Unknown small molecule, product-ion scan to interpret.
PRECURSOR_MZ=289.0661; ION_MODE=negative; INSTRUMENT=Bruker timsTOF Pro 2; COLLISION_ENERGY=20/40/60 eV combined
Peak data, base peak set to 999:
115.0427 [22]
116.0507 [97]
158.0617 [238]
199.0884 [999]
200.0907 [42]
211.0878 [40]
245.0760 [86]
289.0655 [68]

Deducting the [M-H]- adduct from the precursor gives 289.0661 + 1.0073 = 290.0734 Da.
54 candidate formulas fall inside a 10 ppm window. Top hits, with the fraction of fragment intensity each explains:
C7H20ClN4O2PS +0.2 ppm, 97%
C14H14N2O3S +3.0 ppm, 97%
C8H15N6O2PS +6.5 ppm, 97%
Candidate C14H14N2O3S preferred (+3.0 ppm, RDBE 9); candidates such as C8H15N6O2PS achieve the same coverage only with more heteroatom kinds.
So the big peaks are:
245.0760 C13H13N2OS-, loss of carbon dioxide (CO2)
211.0878 C13H11N2O-, loss of CH2O2S
199.0884 C12H11N2O-, loss of C2H2O2S
116.0507 C8H6N-, loss of C6H7NO3S
So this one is 3-(1H-indole-5-amido)thiolane-3-carboxylic acid, C14H14N2O3S, with SMILES C(=O)(O)C1(NC(=O)c2ccc3[nH]ccc3c2)CCSC1.
